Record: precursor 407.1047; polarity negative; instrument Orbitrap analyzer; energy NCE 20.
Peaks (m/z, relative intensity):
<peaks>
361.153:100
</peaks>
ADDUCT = [M+Cl]-
FORMULA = C19H21ClN4O2
